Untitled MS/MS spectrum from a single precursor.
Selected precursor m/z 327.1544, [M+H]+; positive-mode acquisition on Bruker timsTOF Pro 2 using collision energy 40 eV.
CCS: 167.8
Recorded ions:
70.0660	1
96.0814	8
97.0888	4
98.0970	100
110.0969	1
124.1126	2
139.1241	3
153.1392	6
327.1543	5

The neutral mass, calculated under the [M+H]+ assumption, is 327.1544 - 1.0073 = 326.1471 Da.
Tolerance 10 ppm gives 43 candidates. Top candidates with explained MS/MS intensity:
C14H17F3N6 +1.4 ppm, 100%
C15H22N2O6 -2.0 ppm, 100%
C16H23FN2O2S +2.1 ppm, 100%
Tie-break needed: C16H23FN2O2S = C14H17F3N6 on fragment coverage. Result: C16H23FN2O2S (+2.1 ppm, RDBE 6).
What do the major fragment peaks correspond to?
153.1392 C9H17N2+, loss of C7H7FO2S
98.0970 C6H12N+, loss of C10H12FNO2S
97.0888 C6H11N+, loss of C10H13FNO2S
96.0814 C6H10N+, loss of C10H14FNO2S
Cleavage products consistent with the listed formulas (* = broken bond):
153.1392 *N1CC2CCCCN2CC1C
These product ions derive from C1CCC2CN(S(=O)(=O)c3ccc(F)cc3C)C(C)CN2C1, molecular formula C16H23FN2O2S.
